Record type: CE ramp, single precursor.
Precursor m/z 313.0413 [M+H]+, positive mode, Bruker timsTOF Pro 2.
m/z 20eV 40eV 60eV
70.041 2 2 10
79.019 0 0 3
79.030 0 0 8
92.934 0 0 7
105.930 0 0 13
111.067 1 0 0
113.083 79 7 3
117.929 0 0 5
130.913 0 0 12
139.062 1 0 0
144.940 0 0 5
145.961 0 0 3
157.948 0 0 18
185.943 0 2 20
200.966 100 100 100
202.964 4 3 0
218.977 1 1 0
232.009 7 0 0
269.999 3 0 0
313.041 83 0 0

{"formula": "C10H13BrN6O", "smiles": "CCc1n[nH]c(C(=O)N(C)Cc2nnc[nH]2)c1Br"}
